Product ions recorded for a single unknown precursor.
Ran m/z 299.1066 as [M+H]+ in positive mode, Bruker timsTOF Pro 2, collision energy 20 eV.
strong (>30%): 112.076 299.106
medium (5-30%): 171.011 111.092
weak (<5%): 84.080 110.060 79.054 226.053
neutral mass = 298.0987
precursor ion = C13H19N2O4S+
fragments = 171.011 C7H7O3S+; 112.076 C6H10NO+; 111.092 C6H11N2+; 84.080 C5H10N+
diagnostic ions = 84.080 = tetrahydropyridinium (piperidine type)
formula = C13H18N2O4S
rdbe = 6
groups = lactam, methoxy, sulfonamide, benzene ring
smiles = C1(NS(=O)(=O)c2ccccc2OC)CCN(C)C(=O)C1
